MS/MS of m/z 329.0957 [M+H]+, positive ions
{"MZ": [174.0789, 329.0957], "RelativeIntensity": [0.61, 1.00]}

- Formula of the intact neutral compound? C17H16N2O3S
- Annotate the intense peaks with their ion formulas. 174.0789 C10H10N2O+
- Output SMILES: Cc1ncc(-c2ccc(NS(=O)(=O)c3ccccc3C)cc2)o1
- Instrument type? Orbitrap ID-X
- Collision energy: 20% (normalized)
